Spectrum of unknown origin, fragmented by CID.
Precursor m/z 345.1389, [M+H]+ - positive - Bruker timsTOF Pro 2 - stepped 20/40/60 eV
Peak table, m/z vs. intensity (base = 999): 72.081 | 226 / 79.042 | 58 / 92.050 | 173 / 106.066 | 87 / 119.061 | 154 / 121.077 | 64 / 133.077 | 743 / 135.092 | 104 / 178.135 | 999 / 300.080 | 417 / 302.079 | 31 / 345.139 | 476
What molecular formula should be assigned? C17H20N4O2S
2D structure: CN(C)CCN(Cc1ccccn1)S(=O)(=O)c1cccc(C#N)c1
